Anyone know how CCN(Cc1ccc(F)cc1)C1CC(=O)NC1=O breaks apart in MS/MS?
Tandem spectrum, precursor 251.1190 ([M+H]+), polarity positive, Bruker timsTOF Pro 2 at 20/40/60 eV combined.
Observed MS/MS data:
ABUNDANT (above 30% of base peak): 109.045 [C7H6F+] | LESS ABUNDANT (5-30%): 83.030
